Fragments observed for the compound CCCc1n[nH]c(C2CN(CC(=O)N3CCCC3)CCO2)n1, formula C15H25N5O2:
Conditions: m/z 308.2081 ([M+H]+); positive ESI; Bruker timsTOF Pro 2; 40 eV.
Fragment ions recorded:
138.103 100
209.140 48
181.145 29
84.045 8
179.130 7
98.060 7
84.081 7
183.113 5
